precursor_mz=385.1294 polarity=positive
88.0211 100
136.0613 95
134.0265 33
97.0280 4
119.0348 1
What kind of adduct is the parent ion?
[M+H]+
Chemical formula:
C14H20N6O5S
Ion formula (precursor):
C14H21N6O5S+
Identify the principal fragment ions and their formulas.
136.0613 C5H6N5+, 134.0265 C4H8NO2S+, 97.0280 C5H5O2+, 88.0211 C3H6NS+
Identify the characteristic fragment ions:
136.0613 = protonated adenine
Chemotaxonomic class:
5-deoxyribonucleosides / 5-deoxy-5-thionucleosides
Top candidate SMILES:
O=C(O)C(N)CCSCC1OC(n2cnc3c(N)ncnc32)C(O)C1O
Compound:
S-adenosylhomocysteine
Instrument:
Orbitrap ID-X
Which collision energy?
NCE 60
